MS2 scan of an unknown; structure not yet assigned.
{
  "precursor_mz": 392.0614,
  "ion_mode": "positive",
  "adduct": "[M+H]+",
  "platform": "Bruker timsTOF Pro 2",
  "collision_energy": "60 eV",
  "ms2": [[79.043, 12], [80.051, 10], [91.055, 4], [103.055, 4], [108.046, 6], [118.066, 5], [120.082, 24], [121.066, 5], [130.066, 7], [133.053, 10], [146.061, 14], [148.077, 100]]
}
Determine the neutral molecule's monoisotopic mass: 391.0532. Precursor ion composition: C17H19BrN3O3+. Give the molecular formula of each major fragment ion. 148.077 C9H10NO+, 146.061 C9H8NO+, 133.053 C8H7NO+, 130.066 C9H8N+, 120.082 C8H10N+, 108.046 C6H6NO+, 80.051 C5H6N+, 79.043 C5H5N+. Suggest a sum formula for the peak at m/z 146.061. C9H8NO+. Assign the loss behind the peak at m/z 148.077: C8H9BrN2O2. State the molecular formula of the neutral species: C17H18BrN3O3. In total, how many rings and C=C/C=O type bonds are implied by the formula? 10. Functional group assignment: methoxy, urea, benzene ring, pyridine, aryl bromide. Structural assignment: COc1ccc(NC(=O)NC2CCOC2c2ccncc2)c(Br)c1.
